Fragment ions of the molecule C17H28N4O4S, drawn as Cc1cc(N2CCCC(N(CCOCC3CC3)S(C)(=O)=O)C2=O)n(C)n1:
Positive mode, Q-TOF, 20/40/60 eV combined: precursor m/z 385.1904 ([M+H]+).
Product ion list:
LOW ABUNDANCE (up to 5%) | 137.0951 [C9H13O+]; 178.1346; 179.1303 [C9H15N4+]; 193.1302; 207.1246 [C10H15N4O+]
LESS ABUNDANT (5 to 30%) | 124.0875 [C6H10N3+]; 164.1190 [C9H14N3+]; 221.1406 [C11H17N4O+]
ABUNDANT (over 30%) | 385.1924 [C17H29N4O4S+]
